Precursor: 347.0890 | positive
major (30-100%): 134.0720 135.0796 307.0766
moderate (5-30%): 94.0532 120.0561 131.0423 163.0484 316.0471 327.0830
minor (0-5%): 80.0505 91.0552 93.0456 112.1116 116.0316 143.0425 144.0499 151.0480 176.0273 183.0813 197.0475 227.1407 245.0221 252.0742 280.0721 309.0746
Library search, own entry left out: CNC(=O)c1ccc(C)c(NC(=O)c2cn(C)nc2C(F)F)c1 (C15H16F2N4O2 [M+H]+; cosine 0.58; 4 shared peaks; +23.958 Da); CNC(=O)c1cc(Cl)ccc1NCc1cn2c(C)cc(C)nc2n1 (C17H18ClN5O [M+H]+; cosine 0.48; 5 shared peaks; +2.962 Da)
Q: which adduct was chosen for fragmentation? [M+H]+
Formula: C14H14ClF3N4O
Peak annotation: 327.0830 C14H14ClF2N4O+; 316.0471 C13H10ClF3N3O+; 307.0766 C14H13ClFN4O+; 163.0484 C6H6F3N2+; 144.0499 C6H6F2N2+
SMILES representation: CNC(=O)c1ccc(Cl)c(NCc2cc(C(F)(F)F)nn2C)c1
Instrument: Bruker timsTOF Pro 2
Energy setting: 20/40/60 eV combined
Collision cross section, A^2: 190.4
